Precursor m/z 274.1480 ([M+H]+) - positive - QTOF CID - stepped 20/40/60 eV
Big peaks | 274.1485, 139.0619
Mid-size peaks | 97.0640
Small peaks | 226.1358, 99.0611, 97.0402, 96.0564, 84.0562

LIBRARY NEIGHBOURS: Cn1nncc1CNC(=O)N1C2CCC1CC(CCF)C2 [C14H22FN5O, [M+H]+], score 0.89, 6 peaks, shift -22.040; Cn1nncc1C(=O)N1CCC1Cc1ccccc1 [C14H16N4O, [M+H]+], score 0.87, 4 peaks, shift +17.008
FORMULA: C11H17F2N5O
PRECURSOR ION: C11H18F2N5O+
SMILES: Cn1nncc1CNC(=O)NC1CCC(F)(F)CC1
